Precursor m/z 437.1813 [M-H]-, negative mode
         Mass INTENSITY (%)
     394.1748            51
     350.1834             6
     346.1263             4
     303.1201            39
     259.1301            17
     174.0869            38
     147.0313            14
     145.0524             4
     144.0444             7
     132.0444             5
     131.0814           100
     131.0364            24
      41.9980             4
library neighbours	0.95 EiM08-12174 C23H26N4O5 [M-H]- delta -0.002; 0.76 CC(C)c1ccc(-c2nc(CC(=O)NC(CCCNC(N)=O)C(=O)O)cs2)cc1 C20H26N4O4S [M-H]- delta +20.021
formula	C23H26N4O5
fragments	394.1748 C22H24N3O4-, 303.1201 C15H17N3O4-, 131.0814 C5H11N2O2-
rdbe	13
groups	carboxylic acid; amide; urea; benzene ring; indole
smiles	NC(=O)NCCCC(NC(=O)Cn1ccc2cc(OCc3ccccc3)ccc21)C(=O)O
name	EiM08-11065
instrument	Orbitrap ID-X
collision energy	30% (normalized)
